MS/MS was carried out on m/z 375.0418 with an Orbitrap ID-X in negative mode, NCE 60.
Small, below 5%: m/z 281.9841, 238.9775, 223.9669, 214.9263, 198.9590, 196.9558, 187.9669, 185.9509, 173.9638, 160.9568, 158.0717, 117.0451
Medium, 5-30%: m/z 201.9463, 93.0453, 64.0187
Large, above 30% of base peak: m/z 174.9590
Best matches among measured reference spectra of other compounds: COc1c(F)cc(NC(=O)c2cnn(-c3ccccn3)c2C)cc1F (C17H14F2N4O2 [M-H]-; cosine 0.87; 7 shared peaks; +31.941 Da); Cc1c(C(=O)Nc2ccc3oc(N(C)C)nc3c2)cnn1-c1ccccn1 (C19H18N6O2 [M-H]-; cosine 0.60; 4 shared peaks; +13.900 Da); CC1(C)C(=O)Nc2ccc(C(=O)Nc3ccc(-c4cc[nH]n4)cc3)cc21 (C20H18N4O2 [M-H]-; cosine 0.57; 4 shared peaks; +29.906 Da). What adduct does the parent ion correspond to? [M-H]-. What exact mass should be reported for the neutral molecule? 376.0494. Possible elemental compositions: C17H13ClF4O3 (+0.4 ppm), C8H9F5N8O2S (+0.4 ppm), C17H14Cl2N4O2 (-0.8 ppm), C15H9F5N2O4 (+2.2 ppm), C18H9ClN6O2 (+4.1 ppm); 89 CHNOPSFCl formulas within 5 ppm. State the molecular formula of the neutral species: C17H14Cl2N4O2. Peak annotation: 201.9463 C7H2Cl2NO2-, 93.0453 C5H5N2-, 64.0187 C4H2N-. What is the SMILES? COc1c(Cl)cc(NC(=O)c2cnn(-c3ccccn3)c2C)cc1Cl.
